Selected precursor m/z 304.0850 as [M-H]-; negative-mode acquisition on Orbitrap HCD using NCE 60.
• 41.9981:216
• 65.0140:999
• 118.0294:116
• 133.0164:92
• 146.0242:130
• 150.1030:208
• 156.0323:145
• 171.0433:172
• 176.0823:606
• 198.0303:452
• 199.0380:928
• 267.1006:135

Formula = C15H16ClN3O2
Fragments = 199.0380 C10H5N3O2-; 198.0303 C10H4N3O2-; 176.0823 C9H10N3O-; 171.0433 C9H5N3O-; 150.1030 C8H12N3-; 118.0294 C7H4NO-; 65.0140 C3HN2-; 41.9981 CNO-
Diagnostic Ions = 41.9981 = cyanate
Groups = amide, phenol, benzene ring, pyrazole, aryl chloride
Smiles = O=C(Nc1cc(C2CCCC2)[nH]n1)c1cc(O)ccc1Cl
